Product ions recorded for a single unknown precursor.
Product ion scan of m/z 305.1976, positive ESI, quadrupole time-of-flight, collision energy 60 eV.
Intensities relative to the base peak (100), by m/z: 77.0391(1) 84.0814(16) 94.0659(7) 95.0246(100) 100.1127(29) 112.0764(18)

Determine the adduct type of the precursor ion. [M+H]+. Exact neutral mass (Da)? 304.1899. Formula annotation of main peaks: 112.0764 C6H10NO+, 100.1127 C6H14N+, 95.0246 C4H3N2O+, 94.0659 C6H8N+, 84.0814 C5H10N+. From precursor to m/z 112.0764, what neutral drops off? C10H15N3O. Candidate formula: C16H24N4O2. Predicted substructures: amide, piperidine, pyrazole. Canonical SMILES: CC1CCN(C(=O)C2CCN(C(=O)c3cn[nH]c3)CC2)CC1.
